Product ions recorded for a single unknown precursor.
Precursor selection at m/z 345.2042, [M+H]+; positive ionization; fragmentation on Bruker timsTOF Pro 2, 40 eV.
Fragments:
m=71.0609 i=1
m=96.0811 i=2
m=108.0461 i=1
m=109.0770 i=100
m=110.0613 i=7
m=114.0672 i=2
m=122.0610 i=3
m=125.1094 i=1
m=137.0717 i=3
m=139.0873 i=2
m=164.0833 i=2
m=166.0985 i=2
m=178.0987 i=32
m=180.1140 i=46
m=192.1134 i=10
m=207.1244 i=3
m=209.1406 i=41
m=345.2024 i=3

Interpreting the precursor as [M+H]+ gives M = 345.2042 - 1.0073, i.e. 344.1969 Da.
Taking C17H24N6O2 from the 38 candidates at 10 ppm (+2.5 ppm error, RDBE 9).
The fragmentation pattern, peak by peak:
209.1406 C10H17N4O+, loss of C7H8N2O
192.1134 C10H14N3O+, loss of C7H11N3O
180.1140 C9H14N3O+, loss of C8H11N3O
178.0987 C9H12N3O+, loss of C8H13N3O
109.0770 C6H9N2+, loss of C11H16N4O2
Q: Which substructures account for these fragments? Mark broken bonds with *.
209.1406 *N1CCC(c2cc(O)nc(N(C)C)n2)C1
109.0770 *Cc1cnn(C)c1C
Structure: n1cc(CC(=O)N2CCC(c3cc(O)nc(N(C)C)n3)C2)c(C)n1C (C17H24N6O2).
Mirror-image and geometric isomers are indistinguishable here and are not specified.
